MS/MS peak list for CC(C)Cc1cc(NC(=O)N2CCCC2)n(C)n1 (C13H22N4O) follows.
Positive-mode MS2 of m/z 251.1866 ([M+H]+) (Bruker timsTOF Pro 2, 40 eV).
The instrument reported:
```text
* mz 180.1142 intensity 100
* mz 124.0515 intensity 70
* mz 137.0593 intensity 24
* mz 122.0356 intensity 7
* mz 136.0513 intensity 5
* mz 72.0812 intensity 4
* mz 98.0611 intensity 4
* mz 164.0828 intensity 3
* mz 96.0564 intensity 3
```
CCS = 164.9
